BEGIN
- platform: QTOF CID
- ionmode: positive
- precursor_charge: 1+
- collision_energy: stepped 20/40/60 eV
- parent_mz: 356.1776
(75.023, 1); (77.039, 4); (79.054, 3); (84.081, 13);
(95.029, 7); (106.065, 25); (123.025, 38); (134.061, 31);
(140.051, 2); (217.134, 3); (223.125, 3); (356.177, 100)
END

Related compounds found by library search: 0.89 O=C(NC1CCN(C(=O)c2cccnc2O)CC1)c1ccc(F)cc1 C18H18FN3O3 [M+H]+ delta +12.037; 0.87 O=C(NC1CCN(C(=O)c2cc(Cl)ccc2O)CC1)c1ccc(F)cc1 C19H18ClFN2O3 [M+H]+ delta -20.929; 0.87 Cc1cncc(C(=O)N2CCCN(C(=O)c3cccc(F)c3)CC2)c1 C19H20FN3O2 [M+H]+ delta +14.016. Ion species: [M+H]+. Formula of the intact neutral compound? C20H22FN3O2. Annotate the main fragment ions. 123.025 C7H4FO+, 106.065 C7H8N+, 84.081 C5H10N+. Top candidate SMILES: Cc1ccc(CC(=O)N2CCC(NC(=O)c3ccccc3F)CC2)cn1.
